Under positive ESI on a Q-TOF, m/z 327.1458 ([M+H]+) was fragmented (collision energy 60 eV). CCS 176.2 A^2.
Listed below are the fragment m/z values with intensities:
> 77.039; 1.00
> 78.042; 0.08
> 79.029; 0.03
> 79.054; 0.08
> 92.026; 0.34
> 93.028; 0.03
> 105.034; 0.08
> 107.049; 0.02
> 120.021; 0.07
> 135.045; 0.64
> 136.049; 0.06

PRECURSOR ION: C17H19N4O3+
FRAGMENTS: 135.045 C8H7O2+; 120.021 C5H2N3O+; 105.034 C7H5O+; 92.026 C4H2N3+; 79.054 C6H7+; 77.039 C6H5+
DIAGNOSTIC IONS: 135.045 = methylenedioxybenzyl or methoxybenzoyl, 105.034 = benzoyl, 77.039 = phenyl
FORMULA: C17H18N4O3
SMILES: COc1ccccc1C(=O)N1CCN(C(=O)c2cnccn2)CC1
